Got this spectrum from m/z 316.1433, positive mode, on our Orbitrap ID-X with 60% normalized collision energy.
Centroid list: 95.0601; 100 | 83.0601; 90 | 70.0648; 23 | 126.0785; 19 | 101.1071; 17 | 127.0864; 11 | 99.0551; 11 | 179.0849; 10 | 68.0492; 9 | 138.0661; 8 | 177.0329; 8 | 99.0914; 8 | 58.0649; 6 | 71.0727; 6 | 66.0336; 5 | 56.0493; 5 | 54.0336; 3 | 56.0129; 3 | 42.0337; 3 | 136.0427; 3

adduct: [M+H]+
formula: C12H21N5O3S
groups: sulfonamide, urea, pyrazole
smiles: Cc1[nH]ncc1CNC(=O)N1CCCN(S(C)(=O)=O)CC1
